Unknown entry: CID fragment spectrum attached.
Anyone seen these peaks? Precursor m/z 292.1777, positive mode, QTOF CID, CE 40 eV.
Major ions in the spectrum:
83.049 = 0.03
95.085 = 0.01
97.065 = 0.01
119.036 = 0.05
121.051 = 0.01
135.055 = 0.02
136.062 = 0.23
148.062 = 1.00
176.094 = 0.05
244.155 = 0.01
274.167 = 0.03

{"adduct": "[M+H]+", "formula": "C14H21N5O2", "name": "4-[2-methyl-1-({1H-pyrazolo[3,4-d]pyrimidin-4-yl}amino)propan-2-yl]oxan-4-ol", "smiles": "CC(C)(CNc1ncnc2[nH]ncc12)C1(O)CCOCC1"}
